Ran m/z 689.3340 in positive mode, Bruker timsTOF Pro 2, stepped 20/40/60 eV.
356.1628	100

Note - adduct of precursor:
[2M+Na]+
exact_mass_neutral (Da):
333.1722
Suggest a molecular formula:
C14H27N3O4S
Proposed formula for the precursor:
C28H54N6NaO8S2+
